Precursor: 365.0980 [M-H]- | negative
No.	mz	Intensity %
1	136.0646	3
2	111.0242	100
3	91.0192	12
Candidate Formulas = C9H21ClF2N6O3S (+0.1 ppm), C17H19FN2O4S (+0.9 ppm), C10H19FN8O2S2 (-1.0 ppm), C18H20F2N2S2 (+4.6 ppm), C17H22ClF3OS (+5.7 ppm); 128 CHNOPSFCl formulas within 10 ppm
Formula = C17H19FN2O4S
Precursor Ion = C17H18FN2O4S-
Rdbe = 9
Smiles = Cc1nc(COc2ccc(F)cc2)sc1C(=O)NC1(CO)CCOC1
Instrument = Bruker timsTOF Pro 2
Collision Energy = 60 eV
Ccs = 194.9
